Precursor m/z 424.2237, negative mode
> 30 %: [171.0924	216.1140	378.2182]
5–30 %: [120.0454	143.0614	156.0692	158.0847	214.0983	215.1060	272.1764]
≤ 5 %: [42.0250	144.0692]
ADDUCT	[M+HCOO]-
FORMULA	C23H29N3O2
PRECURSOR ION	C24H30N3O4-
FRAGMENTS	378.2182 C23H28N3O2-, 216.1140 C12H14N3O-, 215.1060 C12H13N3O-, 214.0983 C12H12N3O-, 171.0924 C11H11N2-, 158.0847 C10H10N2-, 156.0692 C10H8N2-, 120.0454 C7H6NO-
GROUPS	amide, benzene ring, imidazole
SMILES	c12cc(CCC(=O)NCc3ccc(OCCCC)cc3)ccc1nc(CC)[nH]2
NAME	N-[(4-BUTOXYPHENYL)METHYL]-3-(2-ETHYL-1H-1,3-BENZODIAZOL-5-YL)PROPANAMIDE
INSTRUMENT	Orbitrap ID-X, MSn scans merged into one pseudo-MS2
COLLISION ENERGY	merged NCE 15/20/40/60
